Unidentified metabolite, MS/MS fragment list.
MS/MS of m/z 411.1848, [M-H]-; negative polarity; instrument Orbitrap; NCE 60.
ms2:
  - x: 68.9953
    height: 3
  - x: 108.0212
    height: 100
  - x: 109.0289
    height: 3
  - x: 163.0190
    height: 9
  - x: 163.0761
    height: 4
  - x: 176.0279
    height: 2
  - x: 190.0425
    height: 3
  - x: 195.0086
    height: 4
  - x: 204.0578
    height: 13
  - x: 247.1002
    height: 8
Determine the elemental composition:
C24H29ClN2O2
Suggested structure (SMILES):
CC(C)(Cc1c[nH]c2ccc(Cl)cc12)NCCOc1ccccc1OCC1CC1
